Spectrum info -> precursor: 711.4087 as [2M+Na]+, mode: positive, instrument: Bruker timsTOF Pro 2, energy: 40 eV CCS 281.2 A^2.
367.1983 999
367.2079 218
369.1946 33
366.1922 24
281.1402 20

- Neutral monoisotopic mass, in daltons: 344.2100
- Determine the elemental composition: C20H28N2O3
